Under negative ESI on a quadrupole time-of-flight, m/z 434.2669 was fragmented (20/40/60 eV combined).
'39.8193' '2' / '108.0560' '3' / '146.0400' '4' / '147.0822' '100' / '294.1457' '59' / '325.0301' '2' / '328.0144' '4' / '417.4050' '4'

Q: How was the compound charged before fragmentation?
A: [M+HCOO]-
Q: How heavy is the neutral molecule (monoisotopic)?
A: 389.2678
Q: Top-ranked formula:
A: C22H35N3O3
Q: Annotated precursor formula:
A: C23H36N3O5-
Q: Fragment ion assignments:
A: 147.0822 C10H11O-
Q: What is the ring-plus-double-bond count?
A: 7
Q: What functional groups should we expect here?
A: amide; alcohol; tertiary amine; benzene ring; piperidine
Q: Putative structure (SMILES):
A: CC(C)NC(=O)CN(C)C1CCN(C(=O)C(C)(O)CCc2ccccc2)CC1
Q: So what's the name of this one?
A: 2-{[1-(2-hydroxy-2-methyl-4-phenylbutanoyl)piperidin-4-yl](methyl)amino}-N-(propan-2-yl)acetamide
